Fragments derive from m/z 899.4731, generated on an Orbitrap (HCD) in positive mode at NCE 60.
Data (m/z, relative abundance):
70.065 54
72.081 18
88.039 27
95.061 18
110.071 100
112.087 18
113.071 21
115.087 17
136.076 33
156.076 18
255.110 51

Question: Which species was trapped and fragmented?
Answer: [M+H]+
Question: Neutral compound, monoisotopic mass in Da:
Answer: 898.4661
Question: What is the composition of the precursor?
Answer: C41H63N12O11+
Question: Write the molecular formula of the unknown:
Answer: C41H62N12O11
Question: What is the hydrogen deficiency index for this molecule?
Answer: 17
Question: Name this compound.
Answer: Angiotensin (1-7)
Question: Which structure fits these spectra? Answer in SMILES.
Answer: C(=O)(NC(Cc1ccc(O)cc1)C(=O)NC(C(=O)NC(Cc1cnc[nH]1)C(=O)N1CCCC1C(=O)O)C(C)CC)C(NC(=O)C(CCCN=C(N)N)NC(=O)C(N)CC(=O)O)C(C)C
